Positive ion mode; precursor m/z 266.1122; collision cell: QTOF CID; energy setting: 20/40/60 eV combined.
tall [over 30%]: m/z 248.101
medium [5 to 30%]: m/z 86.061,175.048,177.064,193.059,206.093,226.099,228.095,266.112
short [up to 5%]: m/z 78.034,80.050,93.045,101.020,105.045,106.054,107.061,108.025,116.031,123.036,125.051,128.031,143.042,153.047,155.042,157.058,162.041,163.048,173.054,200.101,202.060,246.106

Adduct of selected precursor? [M+H]+. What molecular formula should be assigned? C10H14F3N3O2. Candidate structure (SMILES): CCNC(=O)Cn1cc(CCO)c(C(F)(F)F)n1.
